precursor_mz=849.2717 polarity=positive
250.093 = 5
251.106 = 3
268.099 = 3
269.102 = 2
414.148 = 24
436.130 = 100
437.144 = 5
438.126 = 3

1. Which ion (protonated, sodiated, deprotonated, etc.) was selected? [2M+Na]+
2. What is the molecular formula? C21H23N3O4S
3. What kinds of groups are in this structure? sulfonamide; benzene ring; piperidine
4. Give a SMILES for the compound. CCOc1ccc(S(=O)(=O)N2CCCCC2c2nc(-c3ccccc3)no2)cc1
5. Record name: 1-(4-ethoxybenzenesulfonyl)-2-(3-phenyl-1,2,4-oxadiazol-5-yl)piperidine
6. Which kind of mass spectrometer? Bruker timsTOF Pro 2
7. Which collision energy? 40 eV
8. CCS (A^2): 279.2
